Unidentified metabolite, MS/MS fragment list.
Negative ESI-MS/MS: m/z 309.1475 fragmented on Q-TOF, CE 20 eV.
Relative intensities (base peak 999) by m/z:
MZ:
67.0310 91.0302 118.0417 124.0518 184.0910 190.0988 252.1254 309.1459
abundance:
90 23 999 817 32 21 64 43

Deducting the [M-H]- adduct from the precursor gives 309.1475 + 1.0073 = 310.1548 Da.
33 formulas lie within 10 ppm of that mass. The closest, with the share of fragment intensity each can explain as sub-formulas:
C16H18N6O +1.8 ppm, 100%
C13H19FN6O2 -1.9 ppm, 100%
C14H23N4O2P -3.5 ppm, 100%
C15H22N2O5 +6.1 ppm, 100%
Fragment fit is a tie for C16H18N6O and C15H22N2O5. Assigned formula C16H18N6O (+1.8 ppm, RDBE 11).
The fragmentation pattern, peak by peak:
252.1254 C14H14N5-, loss of C2H3NO
124.0518 C5H6N3O-, loss of C11H11N3
118.0417 C6H4N3-, loss of C10H13N3O
67.0310 C3H3N2-, loss of C13H14N4O
Substructures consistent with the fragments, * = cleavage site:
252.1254 *c1ccn(C2CCCN(c3ccc(C#N)cn3)C2)n1
124.0518 *n1ccc(C(=O)NC)n1
118.0417 *N(*)c1ccc(C#N)cn1
67.0310 *c1ccn(*)n1
Confirmed: CNC(=O)c1ccn(C2CCCN(c3ccc(C#N)cn3)C2)n1 (C16H18N6O).
